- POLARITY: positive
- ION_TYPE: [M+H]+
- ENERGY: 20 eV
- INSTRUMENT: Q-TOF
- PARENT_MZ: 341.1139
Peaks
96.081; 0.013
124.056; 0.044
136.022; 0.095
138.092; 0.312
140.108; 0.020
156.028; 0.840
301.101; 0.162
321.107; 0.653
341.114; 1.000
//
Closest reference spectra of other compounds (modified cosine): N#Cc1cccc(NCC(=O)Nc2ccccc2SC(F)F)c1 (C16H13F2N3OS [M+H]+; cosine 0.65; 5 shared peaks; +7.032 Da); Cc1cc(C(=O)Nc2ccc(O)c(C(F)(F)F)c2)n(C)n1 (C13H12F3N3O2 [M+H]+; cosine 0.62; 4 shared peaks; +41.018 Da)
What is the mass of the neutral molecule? 340.1057
What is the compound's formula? C16H18F2N2O2S
Key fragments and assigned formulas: 321.107 C16H18FN2O2S+, 301.101 C16H17N2O2S+, 156.028 C7H7FNS+
Give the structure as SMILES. CCC(C(=O)Nc1ccc(SC(F)F)cc1)c1c(C)noc1C
